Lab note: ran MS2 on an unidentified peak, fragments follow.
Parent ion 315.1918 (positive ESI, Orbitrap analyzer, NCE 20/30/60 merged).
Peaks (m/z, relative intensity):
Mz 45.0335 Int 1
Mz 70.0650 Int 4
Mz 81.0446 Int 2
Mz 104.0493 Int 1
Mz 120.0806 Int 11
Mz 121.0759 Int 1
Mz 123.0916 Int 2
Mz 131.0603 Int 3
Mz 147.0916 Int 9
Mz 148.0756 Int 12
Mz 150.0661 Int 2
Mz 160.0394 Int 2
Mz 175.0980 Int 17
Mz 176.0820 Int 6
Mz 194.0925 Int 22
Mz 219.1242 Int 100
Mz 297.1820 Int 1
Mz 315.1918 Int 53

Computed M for [M+H]+: 315.1918 - 1.0073 = 314.1845
Against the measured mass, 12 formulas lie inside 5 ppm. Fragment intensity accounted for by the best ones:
C16H30N2S2 -1.6 ppm, 61%
C16H22N6O -3.1 ppm, 88%
C8H24ClFN10 -4.1 ppm, 68%
C9H27N6O4P +4.4 ppm, 54%
Note: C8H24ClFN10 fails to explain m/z 297.1820, but C16H22N6O accounts for it as C16H21N6+.
Looks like C16H22N6O is the answer: fragments fit, -3.1 ppm, RDBE 9.
Interpreting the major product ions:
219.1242 C11H15N4O+, loss of C5H8N2
176.0820 C9H10N3O+, loss of C7H13N3
175.0980 C9H11N4+, loss of C7H12N2O
131.0603 C8H7N2+, loss of C8H16N4O
70.0650 C4H8N+, loss of C12H15N5O; pyrrolinium (proline/pyrrolidine immonium)
Annotated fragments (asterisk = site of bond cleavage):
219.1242 *CCNC(=O)c1ccc(N2CCCC2)nn1
176.0820 *C(=O)c1ccc(N2CCCC2)nn1
70.0650 *N1CCCC1
Output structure Cc1cc(C)n(CCNC(=O)c2ccc(N3CCCC3)nn2)n1, formula C16H22N6O.
